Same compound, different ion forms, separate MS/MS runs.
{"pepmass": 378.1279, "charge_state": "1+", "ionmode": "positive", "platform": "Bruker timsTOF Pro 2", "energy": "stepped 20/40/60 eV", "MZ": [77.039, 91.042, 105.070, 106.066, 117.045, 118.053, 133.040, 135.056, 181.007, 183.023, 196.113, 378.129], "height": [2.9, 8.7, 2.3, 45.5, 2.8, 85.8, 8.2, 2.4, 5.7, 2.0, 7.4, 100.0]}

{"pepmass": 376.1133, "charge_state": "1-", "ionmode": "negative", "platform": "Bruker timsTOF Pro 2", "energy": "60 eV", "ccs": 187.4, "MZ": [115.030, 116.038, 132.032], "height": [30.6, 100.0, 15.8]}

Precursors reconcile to 377.1206 from 378.1279 as [M+H]+, 377.1206 from 376.1133 as [M-H]-.
Molecular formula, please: C21H19N3O2S. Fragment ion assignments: from the [M-H]- precursor, 116.038 C7H4N2-, 115.030 C7H3N2-. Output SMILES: O=S(=O)(c1c[nH]c2ncccc12)N(CCc1ccccc1)c1ccccc1.
